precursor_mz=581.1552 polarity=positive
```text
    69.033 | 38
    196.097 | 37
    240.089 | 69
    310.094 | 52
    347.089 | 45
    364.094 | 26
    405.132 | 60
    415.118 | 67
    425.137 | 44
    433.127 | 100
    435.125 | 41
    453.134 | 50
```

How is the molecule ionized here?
[M+H]+
Write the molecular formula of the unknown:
C23H26FN6O9P
Any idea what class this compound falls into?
Benzene and substituted derivatives / Aniline and substituted anilines
Enter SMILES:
COc1cc(Nc2ncc(F)c(Nc3ccc4c(n3)N(COP(=O)(O)O)C(=O)C(C)(C)O4)n2)cc(OC)c1OC
Identify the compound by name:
Fostamatinib
MS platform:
Orbitrap ID-X
Which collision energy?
60% (normalized)
